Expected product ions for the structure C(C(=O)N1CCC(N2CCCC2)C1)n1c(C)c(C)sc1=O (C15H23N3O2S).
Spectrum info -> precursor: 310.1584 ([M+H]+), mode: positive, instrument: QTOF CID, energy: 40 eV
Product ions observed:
INTENSE, above 30% of base peak: 114.038 [C5H8NS+], 142.033 [C6H8NOS+]
MODERATE, 5-30%: 87.027, 113.108 [C6H13N2+], 141.139 [C8H17N2+], 170.028 [C7H8NO2S+]
FAINT, below 5%: 124.113 [C8H14N+], 282.128 [C13H20N3O2S+], 310.160 [C15H24N3O2S+]
